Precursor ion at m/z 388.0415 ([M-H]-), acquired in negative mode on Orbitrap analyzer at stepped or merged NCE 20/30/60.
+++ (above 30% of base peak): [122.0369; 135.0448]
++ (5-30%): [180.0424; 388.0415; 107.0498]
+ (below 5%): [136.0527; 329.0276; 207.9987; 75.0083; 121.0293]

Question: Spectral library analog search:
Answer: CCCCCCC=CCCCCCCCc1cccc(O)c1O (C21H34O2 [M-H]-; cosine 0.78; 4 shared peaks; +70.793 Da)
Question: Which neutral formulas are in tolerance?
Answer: C19H16ClNO4S (-0.2 ppm), C17H12FN3O5S (+1.6 ppm), C20H11F4NOS (-2.5 ppm), C11H13FN7O4PS (+4.2 ppm), C12H12F5N3O4S (+4.9 ppm); 93 CHNOPSFCl formulas within 5 ppm
Question: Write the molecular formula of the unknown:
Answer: C19H16ClNO4S
Question: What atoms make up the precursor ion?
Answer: C19H15ClNO4S-
Question: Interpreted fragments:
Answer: 329.0276 C17H12ClNO2S-; 135.0448 C8H7O2-; 107.0498 C7H7O-
Question: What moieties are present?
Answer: carboxylic acid; benzene ring; thiazole; aryl chloride
Question: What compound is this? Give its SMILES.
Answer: Cc1cc(OCc2nc(-c3ccccc3Cl)cs2)ccc1OCC(=O)O
